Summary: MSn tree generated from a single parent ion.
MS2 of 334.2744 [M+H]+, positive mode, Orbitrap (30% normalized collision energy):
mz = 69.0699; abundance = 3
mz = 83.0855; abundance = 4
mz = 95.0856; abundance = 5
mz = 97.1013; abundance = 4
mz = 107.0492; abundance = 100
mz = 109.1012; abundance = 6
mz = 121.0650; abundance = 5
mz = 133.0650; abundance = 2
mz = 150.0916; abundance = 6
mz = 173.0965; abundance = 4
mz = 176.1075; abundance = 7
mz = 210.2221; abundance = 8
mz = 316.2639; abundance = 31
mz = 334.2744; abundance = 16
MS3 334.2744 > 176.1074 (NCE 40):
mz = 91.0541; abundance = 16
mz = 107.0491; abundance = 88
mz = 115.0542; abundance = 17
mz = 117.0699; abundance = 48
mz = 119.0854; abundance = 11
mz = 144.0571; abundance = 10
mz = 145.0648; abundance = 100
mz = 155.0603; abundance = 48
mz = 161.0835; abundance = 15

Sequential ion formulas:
C21H36NO2+ -(C10H22O)-> C11H14NO+
Q: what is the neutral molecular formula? C21H35NO2
Common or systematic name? 4-[(E)-3-Hydroxy-8,10-dimethyl-2-(methylamino)dodec-6-enyl]phenol
Structure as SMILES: CCC(C)CC(C)C=CCCC(O)C(Cc1ccc(O)cc1)NC
